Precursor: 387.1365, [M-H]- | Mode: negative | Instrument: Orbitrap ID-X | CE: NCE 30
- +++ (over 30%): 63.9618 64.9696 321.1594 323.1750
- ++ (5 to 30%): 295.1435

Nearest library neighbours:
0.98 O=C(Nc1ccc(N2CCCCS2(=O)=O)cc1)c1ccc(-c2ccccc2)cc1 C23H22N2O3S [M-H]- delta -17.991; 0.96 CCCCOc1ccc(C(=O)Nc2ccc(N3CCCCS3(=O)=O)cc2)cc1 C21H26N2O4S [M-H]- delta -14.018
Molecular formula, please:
C20H24N2O4S
Structure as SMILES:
COc1ccc(CCC(=O)Nc2ccc(N3CCCCS3(=O)=O)cc2)cc1
